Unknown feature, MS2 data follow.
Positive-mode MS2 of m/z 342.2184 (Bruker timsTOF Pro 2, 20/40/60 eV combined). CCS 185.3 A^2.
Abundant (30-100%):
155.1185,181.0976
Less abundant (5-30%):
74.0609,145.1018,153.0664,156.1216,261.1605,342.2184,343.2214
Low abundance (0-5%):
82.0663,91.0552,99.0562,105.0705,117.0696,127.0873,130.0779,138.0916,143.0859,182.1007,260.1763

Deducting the [M+H]+ adduct from the precursor gives 342.2184 - 1.0073 = 341.2111 Da.
Searched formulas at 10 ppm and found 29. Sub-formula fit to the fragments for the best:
C20H27N3O2 +2.3 ppm, 92%
C13H24FN9O +6.9 ppm, 92%
C17H31N3O2S -7.5 ppm, 90%
Rather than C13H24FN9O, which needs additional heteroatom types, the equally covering C20H27N3O2 is selected (+2.3 ppm, RDBE 9).
The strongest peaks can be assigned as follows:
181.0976 C9H13N2O2+, loss of C11H15N
155.1185 C8H15N2O+, loss of C12H13NO
153.0664 C7H9N2O2+, loss of C13H19N
145.1018 C11H13+, loss of C9H15N3O2
127.0873 C6H11N2O+, loss of C14H17NO
117.0696 C9H9+, loss of C11H19N3O2
Record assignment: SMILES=CC1(CNC(=O)N2CC(NC(=O)C3CCC3)C2)Cc2ccccc2C1; formula=C20H27N3O2
